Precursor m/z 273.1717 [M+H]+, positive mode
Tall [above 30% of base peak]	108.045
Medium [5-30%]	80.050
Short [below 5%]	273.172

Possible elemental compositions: C7H22ClFN8 (+1.6 ppm), C15H20N4O (+2.6 ppm), C9H22F2N4O3 (-5.8 ppm), C14H24O5 (+7.5 ppm); 11 CHNOPSFCl formulas within 10 ppm
Deduce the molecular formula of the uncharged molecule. C15H20N4O
Give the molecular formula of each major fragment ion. 108.045 C6H6NO+, 80.050 C5H6N+
Substructures: amide; pyrazole
Top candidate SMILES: Cn1cccc1C(=O)Nc1cc(C2CCCCC2)[nH]n1
MS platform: Bruker timsTOF Pro 2
Collision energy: 20/40/60 eV combined
Collision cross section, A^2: 166.8
